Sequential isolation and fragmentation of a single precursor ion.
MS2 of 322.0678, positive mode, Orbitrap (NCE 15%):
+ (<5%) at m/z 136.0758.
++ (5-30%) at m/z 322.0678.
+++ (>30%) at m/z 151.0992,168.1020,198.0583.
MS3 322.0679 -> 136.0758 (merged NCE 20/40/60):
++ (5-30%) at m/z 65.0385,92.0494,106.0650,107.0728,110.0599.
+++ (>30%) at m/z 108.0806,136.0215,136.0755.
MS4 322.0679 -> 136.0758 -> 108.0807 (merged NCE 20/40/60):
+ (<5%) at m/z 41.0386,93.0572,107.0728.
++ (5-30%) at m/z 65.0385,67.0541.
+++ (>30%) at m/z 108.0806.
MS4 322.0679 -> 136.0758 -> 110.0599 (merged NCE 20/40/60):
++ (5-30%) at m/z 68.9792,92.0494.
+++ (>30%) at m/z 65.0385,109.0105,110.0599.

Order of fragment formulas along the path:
C14H16N3O2S2+ -(C6H6N2OS2)-> C8H10NO+ -(CO)-> C7H10N+
C14H16N3O2S2+ -(C6H6N2OS2)-> C8H10NO+ -(C2H2)-> C6H8NO+
ADDUCT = [M+H]+
FORMULA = C14H15N3O2S2
SMILES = COc1c(C)cnc(C[S+]([O-])c2nc3sccc3[nH]2)c1C
